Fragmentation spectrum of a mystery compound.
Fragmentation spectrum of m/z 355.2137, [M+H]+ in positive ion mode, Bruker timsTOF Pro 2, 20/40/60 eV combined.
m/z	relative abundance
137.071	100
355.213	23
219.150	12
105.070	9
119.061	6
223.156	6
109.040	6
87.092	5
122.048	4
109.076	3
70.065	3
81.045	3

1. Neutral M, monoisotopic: 354.2056
2. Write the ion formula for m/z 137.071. C7H9N2O+
3. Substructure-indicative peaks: 70.065 = pyrrolinium (proline/pyrrolidine immonium)
4. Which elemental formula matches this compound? C20H26N4O2
5. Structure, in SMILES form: c1(CCC(=O)N2CCC(NC(=O)c3cn[nH]c3C(C)C)C2)ccccc1
